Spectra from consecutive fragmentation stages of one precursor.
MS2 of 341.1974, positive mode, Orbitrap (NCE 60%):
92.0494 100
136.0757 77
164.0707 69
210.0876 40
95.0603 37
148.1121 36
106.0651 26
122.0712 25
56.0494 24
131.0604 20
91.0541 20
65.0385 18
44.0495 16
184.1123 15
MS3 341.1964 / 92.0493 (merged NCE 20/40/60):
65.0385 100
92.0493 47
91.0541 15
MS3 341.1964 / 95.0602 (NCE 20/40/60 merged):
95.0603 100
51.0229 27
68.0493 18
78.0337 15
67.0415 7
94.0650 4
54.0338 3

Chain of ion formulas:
C19H25N4O2+, minus C13H19N3O2 gives C6H6N+
Adduct	[M+H]+
Formula	C19H24N4O2
Smiles	CCCCc1ccc(NC(=O)c2ccc(N3CCOCC3)nn2)cc1
